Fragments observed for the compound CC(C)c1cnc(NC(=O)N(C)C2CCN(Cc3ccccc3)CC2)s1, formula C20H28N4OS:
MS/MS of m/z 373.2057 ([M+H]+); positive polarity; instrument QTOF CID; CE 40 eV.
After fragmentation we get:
Product m/z	INTENSITY
91.0549	254
126.9971	22
154.0204	41
169.0439	999
174.1287	693
205.1707	97
Collision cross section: 190.6
